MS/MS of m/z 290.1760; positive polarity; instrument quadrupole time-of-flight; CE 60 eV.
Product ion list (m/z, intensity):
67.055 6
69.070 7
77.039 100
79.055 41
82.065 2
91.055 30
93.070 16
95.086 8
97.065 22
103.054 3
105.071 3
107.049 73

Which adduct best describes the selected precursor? [M+H]+. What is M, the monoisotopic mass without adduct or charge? 289.1678. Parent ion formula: C17H24NO3+. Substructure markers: 91.055 = benzyl/tropylium, 77.039 = phenyl. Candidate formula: C17H23NO3. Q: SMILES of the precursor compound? CC1(C)C(NC(=O)Cc2ccccc2O)C2CCCOC21.
